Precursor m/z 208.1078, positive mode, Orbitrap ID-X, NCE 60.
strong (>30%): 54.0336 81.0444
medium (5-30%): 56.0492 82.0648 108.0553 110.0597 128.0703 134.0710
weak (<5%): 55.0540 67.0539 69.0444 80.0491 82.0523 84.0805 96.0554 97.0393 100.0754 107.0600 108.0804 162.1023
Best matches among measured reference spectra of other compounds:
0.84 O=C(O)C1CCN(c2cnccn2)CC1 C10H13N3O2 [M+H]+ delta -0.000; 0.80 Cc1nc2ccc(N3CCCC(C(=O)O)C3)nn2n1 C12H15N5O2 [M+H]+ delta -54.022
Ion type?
[M+H]+
Formula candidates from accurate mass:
C10H13N3O2 (-1.2 ppm), C5H14ClN7 (+2.9 ppm)
Which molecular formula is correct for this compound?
C10H13N3O2
RDBE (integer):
6
Does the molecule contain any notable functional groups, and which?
carboxylic acid; piperidine
Exam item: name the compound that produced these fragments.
1-(Pyrazin-2-yl)piperidine-3-carboxylic acid
Inferred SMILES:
O=C(O)C1CCCN(c2cnccn2)C1
